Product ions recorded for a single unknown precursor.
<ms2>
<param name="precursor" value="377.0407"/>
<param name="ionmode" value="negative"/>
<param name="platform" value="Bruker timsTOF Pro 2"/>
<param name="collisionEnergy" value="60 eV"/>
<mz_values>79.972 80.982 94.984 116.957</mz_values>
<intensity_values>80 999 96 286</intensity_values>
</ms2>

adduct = [M-H]-
formula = C14H19ClN2O4S2
smiles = O=C(O)C(C1CC1)N1CCCN(S(=O)(=O)c2ccc(Cl)s2)CC1
